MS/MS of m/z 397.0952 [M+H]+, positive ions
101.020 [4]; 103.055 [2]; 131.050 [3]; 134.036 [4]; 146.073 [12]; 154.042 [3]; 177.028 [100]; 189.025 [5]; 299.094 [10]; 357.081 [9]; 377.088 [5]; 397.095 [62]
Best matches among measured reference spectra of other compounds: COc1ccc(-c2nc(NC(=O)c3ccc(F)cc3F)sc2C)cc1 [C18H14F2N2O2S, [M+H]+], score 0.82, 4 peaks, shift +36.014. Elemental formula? C17H15F3N4O2S. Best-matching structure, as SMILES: COc1ccc(-c2nc(NC(=O)c3cn(C)nc3C(F)(F)F)sc2C)cc1. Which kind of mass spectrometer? Bruker timsTOF Pro 2. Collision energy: stepped 20/40/60 eV. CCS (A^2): 190.4.
